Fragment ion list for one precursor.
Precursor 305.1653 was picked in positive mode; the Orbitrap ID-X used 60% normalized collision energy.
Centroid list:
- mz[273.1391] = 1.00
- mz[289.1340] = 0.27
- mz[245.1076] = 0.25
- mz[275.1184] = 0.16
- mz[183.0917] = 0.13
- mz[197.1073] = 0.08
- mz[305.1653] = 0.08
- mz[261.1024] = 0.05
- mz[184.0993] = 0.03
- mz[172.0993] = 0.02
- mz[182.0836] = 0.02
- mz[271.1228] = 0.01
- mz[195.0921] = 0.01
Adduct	[M+H]+
Formula	C20H20N2O
Smiles	COc1ccccc1Nc1c2c(nc3ccccc13)CCCC2
Name	N-(2-methoxyphenyl)-1,2,3,4-tetrahydroacridin-9-amine
